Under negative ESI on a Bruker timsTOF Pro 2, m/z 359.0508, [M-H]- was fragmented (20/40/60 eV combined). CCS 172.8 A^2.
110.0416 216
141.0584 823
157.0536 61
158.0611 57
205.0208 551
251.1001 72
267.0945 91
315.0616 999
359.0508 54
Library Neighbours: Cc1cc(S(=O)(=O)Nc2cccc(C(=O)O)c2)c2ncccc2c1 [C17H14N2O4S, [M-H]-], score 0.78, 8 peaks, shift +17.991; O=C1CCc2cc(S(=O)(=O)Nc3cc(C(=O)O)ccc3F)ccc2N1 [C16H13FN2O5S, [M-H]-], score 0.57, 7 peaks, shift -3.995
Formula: C17H13FN2O4S
Fragments: 315.0616 C16H12FN2O2S-, 110.0416 C6H5FN-
Groups: carboxylic acid, aniline nitrogen, sulfonamide, benzene ring, pyridine, aryl fluoride
Smiles: Cc1cnc2c(S(=O)(=O)Nc3ccc(F)c(C(=O)O)c3)cccc2c1
